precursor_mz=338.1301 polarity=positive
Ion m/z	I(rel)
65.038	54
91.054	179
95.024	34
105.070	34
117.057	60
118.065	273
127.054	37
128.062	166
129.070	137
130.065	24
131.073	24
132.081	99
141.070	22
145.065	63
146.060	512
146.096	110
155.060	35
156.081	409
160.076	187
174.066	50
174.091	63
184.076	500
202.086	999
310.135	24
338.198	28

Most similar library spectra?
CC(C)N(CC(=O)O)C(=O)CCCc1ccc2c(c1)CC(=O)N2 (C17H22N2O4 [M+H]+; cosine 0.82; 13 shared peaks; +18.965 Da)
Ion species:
[M+H]+
Neutral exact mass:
337.1227
Best-fit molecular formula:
C19H16FN3O2
Identify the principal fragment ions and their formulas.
184.076 C12H10NO+, 160.076 C10H10NO+, 156.081 C11H10N+, 146.060 C9H8NO+, 118.065 C8H8N+
Diagnostic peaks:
91.054 = benzyl/tropylium
Calculate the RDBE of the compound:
13
Report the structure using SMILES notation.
O=C1Cc2cc(CCCc3nc(-c4ccc(F)cc4)no3)ccc2N1
MS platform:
Orbitrap ID-X, MSn scans merged into one pseudo-MS2
Which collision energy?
stepped or merged NCE 20/30/40/60
